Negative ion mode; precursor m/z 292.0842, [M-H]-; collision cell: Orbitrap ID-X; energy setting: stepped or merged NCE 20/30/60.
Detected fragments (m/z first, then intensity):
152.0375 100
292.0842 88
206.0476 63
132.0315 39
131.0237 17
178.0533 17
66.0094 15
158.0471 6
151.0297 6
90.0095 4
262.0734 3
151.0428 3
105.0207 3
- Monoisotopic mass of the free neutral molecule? 293.0924
- Precursor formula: C12H11FN5O3-
- Major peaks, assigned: 206.0476 C11H4N5-, 152.0375 C5H3FN5-, 132.0315 C5H2N5-
- Write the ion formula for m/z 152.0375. C5H3FN5-
- Determine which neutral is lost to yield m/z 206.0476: CH7FO3
- What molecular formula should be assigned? C12H12FN5O3
- What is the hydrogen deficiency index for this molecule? 9
- What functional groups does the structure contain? alcohol; aniline nitrogen; imidazole; pyrimidine; aryl fluoride; alkyne
- Connectivity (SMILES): n1cn(C2CC(O)C(C#C)(CO)O2)c2nc(F)nc(N)c12
- Molecule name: Islatravir
